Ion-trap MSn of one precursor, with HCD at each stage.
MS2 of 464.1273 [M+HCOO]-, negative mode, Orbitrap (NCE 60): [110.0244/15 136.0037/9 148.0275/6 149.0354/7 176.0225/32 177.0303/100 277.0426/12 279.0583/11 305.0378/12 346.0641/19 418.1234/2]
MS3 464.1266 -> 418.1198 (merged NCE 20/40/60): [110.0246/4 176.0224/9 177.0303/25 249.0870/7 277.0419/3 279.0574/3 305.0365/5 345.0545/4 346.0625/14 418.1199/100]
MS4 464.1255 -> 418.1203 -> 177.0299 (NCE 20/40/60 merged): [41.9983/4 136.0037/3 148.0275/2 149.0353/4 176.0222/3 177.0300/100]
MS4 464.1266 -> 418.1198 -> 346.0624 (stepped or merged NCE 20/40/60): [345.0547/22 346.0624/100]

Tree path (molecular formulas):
C21H20F2N3O7- -(CH2O2)-> C20H18F2N3O5- -(C12H13F2NO2)-> C8H5N2O3-
C21H20F2N3O7- -(CH2O2)-> C20H18F2N3O5- -(CH9FO2)-> C19H9FN3O3-
What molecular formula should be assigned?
C20H19F2N3O5
Is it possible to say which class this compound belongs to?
Pyridinecarboxylic acids and derivatives
Give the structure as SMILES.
c1(F)cc(F)ccc1CNC(=O)c1cn2c(c(O)c1=O)C(=O)N1C(C)CCOC1C2
Identified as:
Dolutegravir
